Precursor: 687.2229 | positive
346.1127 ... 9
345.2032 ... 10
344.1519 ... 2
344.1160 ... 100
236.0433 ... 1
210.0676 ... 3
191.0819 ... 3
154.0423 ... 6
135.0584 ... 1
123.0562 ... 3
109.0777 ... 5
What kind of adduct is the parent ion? [2M+H]+
Mass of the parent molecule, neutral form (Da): 343.1088
Suggest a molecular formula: C18H18ClN3O2
Identify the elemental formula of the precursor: C36H37Cl2N6O4+
Can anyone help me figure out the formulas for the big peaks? 344.1160 C18H19ClN3O2+, 154.0423 C8H9ClN+, 109.0777 C6H9N2+
Rings/DBs: 11
Structure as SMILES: O=C1CC(C(=O)NCc2cccnc2)C(c2cccc(Cl)c2)N1C
Instrument: Bruker timsTOF Pro 2
CE: stepped 20/40/60 eV
Collision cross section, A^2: 259.4
